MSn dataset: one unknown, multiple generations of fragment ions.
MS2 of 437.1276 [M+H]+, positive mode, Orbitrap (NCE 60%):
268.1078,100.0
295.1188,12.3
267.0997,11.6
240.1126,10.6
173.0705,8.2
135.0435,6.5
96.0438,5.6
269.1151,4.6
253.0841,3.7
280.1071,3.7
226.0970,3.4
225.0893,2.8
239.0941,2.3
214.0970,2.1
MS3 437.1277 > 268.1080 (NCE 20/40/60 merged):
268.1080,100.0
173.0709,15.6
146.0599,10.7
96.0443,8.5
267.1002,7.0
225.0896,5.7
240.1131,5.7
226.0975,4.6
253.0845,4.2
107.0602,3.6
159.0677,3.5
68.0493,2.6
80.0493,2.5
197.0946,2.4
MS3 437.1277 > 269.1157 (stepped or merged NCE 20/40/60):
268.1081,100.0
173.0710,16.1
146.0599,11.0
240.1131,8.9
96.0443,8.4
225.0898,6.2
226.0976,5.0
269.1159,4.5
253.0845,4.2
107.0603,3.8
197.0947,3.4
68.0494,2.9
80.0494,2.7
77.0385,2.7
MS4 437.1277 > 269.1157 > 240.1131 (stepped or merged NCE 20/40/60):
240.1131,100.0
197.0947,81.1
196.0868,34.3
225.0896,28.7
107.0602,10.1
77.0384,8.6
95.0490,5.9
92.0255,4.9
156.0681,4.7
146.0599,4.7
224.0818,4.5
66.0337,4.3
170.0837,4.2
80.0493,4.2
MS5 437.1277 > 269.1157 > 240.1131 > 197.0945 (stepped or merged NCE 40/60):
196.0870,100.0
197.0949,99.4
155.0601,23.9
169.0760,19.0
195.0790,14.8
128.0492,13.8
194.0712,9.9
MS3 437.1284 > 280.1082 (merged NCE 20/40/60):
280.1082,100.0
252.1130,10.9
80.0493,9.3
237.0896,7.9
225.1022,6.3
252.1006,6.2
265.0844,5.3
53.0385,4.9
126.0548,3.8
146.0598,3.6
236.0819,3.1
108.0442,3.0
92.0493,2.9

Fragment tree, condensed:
C22H21N4O4S+ -(C7H7NO2S)-> C15H14N3O2+
C22H21N4O4S+ -(C7H6NO2S)-> C15H15N3O2+ -(CHO)-> C14H14N3O+ -(C2H3O)-> C12H11N3+
C22H21N4O4S+ -(C6H7NO2S)-> C16H14N3O2+
Formula: C22H20N4O4S
Which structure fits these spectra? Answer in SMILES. COc1ccc(-c2cc3nc4c(c(=O)n3[nH]2)CN(S(=O)(=O)c2ccccc2)CC4)cc1
